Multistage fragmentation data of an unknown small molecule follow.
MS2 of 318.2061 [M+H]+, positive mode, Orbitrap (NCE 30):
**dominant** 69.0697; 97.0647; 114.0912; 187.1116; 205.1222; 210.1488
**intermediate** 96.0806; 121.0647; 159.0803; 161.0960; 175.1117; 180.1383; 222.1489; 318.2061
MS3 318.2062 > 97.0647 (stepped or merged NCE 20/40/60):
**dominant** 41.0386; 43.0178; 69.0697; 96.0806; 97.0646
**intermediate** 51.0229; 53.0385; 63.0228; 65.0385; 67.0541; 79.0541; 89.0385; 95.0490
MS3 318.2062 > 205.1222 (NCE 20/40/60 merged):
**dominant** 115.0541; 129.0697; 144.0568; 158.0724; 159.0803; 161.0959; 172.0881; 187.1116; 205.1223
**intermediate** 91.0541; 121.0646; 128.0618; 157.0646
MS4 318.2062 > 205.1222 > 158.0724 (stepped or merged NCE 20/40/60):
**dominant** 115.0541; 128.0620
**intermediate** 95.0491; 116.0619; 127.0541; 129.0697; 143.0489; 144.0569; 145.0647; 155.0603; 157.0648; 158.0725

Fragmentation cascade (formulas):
C19H28NO3+ -(C13H19NO2)-> C6H9O+
C19H28NO3+ -(C6H11NO)-> C13H17O2+ -(C2H7O)-> C11H10O+
Question: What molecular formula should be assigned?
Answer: C19H27NO3
Question: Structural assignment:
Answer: N(CC1(c2ccccc2OC)CCOCC1)C(=O)C1CCCC1
